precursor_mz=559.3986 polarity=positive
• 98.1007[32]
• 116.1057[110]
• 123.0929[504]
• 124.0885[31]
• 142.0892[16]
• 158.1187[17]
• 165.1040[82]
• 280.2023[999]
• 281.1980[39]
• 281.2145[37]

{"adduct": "[2M+H]+", "neutral_mass": "279.1947", "formula": "C15H25N3O2", "fragments": "280.2023 C15H26N3O2+; 165.1040 C9H13N2O+; 123.0929 C7H11N2+; 116.1057 C6H14NO+", "rdbe": "5", "smiles": "CCC1CN(C(=O)CC(C)c2c(C)n[nH]c2C)CC1O", "instrument": "Bruker timsTOF Pro 2", "collision_energy": "20/40/60 eV combined", "ccs": "235.6"}
